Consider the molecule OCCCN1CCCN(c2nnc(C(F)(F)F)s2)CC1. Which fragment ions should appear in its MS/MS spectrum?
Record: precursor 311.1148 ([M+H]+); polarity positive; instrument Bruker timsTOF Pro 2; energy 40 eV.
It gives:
311.1147 / 5
239.0589 / 5
238.0628 / 6
236.0468 / 46
222.0307 / 11
212.0275 / 7
210.0312 / 100
208.0152 / 23
196.0156 / 19
181.9996 / 48
169.0047 / 5
123.0172 / 6
116.1074 / 5
114.0914 / 7
72.0808 / 7
70.0650 / 8
Ion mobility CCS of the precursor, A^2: 160.9
